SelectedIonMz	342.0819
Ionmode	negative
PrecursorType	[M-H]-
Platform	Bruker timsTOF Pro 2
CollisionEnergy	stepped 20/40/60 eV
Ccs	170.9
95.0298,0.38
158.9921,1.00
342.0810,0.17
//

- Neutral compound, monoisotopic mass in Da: 343.0890
- State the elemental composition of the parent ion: C15H17FNO5S-
- Write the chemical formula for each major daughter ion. 158.9921 C6H4FO2S-, 95.0298 C6H4F-
- What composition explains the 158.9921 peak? C6H4FO2S-
- What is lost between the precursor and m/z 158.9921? C9H13NO3
- Molecular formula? C15H18FNO5S
- RDB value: 7
- Detected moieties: carboxylic acid; amide; sulfone; benzene ring; pyrrolidine; aryl fluoride
- Tentative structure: CC(CS(=O)(=O)c1ccc(F)cc1)C(=O)N1CCC(C(=O)O)C1
